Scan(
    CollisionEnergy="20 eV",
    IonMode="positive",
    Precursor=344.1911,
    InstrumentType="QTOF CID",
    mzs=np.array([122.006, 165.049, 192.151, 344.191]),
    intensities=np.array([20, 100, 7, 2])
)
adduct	[M+H]+
formula	C18H25N5S
smiles	CN(Cc1ccc(C#N)s1)CC1CCCN(C)C1c1cnn(C)c1
